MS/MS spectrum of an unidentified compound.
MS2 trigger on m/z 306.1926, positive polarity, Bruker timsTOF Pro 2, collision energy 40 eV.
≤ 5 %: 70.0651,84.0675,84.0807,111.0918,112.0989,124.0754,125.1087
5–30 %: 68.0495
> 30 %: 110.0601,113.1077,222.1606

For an [M+H]+ ion, the uncharged species has mass 306.1926 - 1.0073 = 305.1853 Da.
10 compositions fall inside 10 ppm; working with C15H23N5O2 (+0.5 ppm; RDBE 7).
Observed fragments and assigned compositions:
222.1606 C12H20N3O+, loss of C3H4N2O
113.1077 C6H13N2+, loss of C9H11N3O2
110.0601 C6H8NO+, loss of C9H16N4O
84.0807 C5H10N+, loss of C10H14N4O2
68.0495 C4H6N+, loss of C11H18N4O2
Putative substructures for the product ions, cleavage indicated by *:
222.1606 *C(C)N1CCN(Cc2c(C)noc2C)CC1
113.1077 *C(C)N1CCN(*)CC1
110.0601 *Cc1c(C)noc1C
Candidate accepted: Cc1nnc(C(C)N2CCN(Cc3c(C)noc3C)CC2)o1, C15H23N5O2.
